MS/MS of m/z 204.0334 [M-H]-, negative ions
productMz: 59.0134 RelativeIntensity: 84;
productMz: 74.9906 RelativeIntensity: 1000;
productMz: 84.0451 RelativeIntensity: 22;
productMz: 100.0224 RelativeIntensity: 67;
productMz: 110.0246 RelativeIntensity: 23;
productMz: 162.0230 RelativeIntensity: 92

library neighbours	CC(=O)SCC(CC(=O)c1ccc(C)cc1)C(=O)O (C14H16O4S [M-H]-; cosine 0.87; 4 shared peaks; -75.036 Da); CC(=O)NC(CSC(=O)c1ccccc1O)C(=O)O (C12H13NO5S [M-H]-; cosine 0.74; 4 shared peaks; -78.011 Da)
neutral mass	205.0409
formula	C7H11NO4S
fragments	162.0230 C5H8NO3S-, 100.0224 C4H6NS-, 74.9906 C2H3OS-, 59.0134 C2H3O2-
diagnostic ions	59.0134 = acetate or sugar cross-ring ion
name	Dacisteine
smiles	CC(=O)NC(CSC(C)=O)C(=O)O
instrument	Orbitrap ID-X
collision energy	NCE 20%
